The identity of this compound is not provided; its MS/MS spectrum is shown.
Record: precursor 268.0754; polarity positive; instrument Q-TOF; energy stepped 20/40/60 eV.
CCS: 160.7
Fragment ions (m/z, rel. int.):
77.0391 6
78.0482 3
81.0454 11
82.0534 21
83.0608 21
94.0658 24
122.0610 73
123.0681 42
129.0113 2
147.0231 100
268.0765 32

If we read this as [M+H]+, the neutral should be 268.0754 - 1.0073 = 267.0681 Da.
Elemental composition C11H13N3O3S (+1.4 ppm, RDBE 7), picked from 28 formulas within 10 ppm.
The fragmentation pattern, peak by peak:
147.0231 C4H7N2O2S+, loss of C7H7NO
123.0681 C7H9NO+, loss of C4H5N2O2S
122.0610 C7H8NO+, loss of C4H6N2O2S
94.0658 C6H8N+, loss of C5H6N2O3S
83.0608 C4H7N2+, loss of C7H7NO3S
With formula C11H13N3O3S, the structure that explains the spectrum is Cc1cccc(NS(=O)(=O)c2cnn(C)c2)c1O.
